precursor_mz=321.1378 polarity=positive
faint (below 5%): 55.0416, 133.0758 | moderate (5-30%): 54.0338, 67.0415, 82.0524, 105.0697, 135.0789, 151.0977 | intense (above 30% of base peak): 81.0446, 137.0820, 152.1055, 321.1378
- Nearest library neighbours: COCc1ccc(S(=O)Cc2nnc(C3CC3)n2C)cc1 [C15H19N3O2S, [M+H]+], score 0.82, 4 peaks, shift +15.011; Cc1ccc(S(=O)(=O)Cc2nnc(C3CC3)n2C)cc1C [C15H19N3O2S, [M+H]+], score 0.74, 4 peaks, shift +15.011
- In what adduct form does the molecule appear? [M+H]+
- Formula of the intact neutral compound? C15H20N4O2S
- Precursor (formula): C15H21N4O2S+
- 2D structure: Cc1ccc(S(=O)(=O)NCc2ccnc(N(C)C)n2)cc1C
- Which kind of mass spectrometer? Orbitrap ID-X, MSn scans merged into one pseudo-MS2
- Collision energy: NCE 20/30/40/60 merged
